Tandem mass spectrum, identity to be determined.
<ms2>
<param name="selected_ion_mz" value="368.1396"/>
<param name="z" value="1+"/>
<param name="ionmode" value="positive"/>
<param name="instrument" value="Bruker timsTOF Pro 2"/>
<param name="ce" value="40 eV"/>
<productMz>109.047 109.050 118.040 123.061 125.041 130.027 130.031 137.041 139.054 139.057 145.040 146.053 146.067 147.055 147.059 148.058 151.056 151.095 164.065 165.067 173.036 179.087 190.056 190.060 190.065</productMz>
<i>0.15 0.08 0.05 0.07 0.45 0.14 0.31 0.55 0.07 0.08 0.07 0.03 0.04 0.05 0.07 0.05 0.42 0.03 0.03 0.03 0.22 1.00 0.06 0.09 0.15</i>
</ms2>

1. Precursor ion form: [M+H]+
2. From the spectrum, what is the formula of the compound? C20H18FN3O3
3. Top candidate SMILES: CC1(C)CC(NC(=O)c2n[nH]c(=O)c3ccccc23)c2cc(F)ccc2O1
